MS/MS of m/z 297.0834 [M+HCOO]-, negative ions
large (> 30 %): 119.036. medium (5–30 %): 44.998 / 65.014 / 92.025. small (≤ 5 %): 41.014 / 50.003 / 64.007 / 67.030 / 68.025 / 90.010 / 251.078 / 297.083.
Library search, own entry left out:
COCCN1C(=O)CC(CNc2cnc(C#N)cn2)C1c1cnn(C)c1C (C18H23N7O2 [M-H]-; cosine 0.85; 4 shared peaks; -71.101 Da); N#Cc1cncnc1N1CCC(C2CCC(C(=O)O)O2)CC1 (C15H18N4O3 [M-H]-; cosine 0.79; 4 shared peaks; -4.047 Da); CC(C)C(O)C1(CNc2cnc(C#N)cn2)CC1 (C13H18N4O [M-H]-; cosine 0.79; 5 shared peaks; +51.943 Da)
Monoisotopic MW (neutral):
252.0859
Determine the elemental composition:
C10H12N4O4
Which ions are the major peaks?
119.036 C5H3N4-
Which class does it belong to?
Nucleosides, nucleotides, and analogues / Purine nucleosides
Biosynthetic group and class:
Carbohydrates / Nucleosides / Purine nucleos(t)ides
Canonical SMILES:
OCC1OC(n2cnc3cncnc32)C(O)C1O
Proper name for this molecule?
Nebularine
Source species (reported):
Phellinus igniarius, Streptomyces yokosukanensis and 1 more
MS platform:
Orbitrap ID-X, MSn scans merged into one pseudo-MS2
Which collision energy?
stepped or merged NCE 15/20/40/60
